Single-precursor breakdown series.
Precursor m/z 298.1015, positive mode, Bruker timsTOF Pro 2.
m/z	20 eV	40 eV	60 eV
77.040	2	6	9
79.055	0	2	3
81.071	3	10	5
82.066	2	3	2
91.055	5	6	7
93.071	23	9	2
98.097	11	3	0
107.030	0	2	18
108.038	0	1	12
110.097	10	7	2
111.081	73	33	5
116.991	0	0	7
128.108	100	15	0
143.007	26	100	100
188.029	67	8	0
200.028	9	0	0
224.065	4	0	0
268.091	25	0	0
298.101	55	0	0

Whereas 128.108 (C7H14NO+) is the most intense fragment under gentle conditions, 143.007 (C7H5ClF+) prevails under harsh ones.
Ionization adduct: [M+H]+
What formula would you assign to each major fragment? 268.091 C14H16ClFNO+, 188.029 C8H8ClFNO+, 143.007 C7H5ClF+, 128.108 C7H14NO+, 111.081 C7H11O+, 110.097 C7H12N+, 108.038 C7H5F+, 107.030 C7H4F+
Formula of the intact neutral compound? C15H17ClFNO2
Tentative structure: O=C(Cc1cccc(Cl)c1F)NC1CC12CCOCC2
